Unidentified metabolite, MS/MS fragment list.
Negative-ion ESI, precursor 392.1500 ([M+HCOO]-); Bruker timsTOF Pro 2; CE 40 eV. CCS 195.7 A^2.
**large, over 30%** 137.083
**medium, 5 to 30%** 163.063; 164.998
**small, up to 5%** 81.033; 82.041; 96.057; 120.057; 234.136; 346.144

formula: C17H22ClN5O
name: 1-[1-(2-chlorophenyl)-2-methylpropyl]-3-{5H,6H,7H,8H-[1,2,4]triazolo[1,5-a]pyridin-6-yl}urea
smiles: C1C(NC(=O)NC(c2ccccc2Cl)C(C)C)CCc2ncnn21
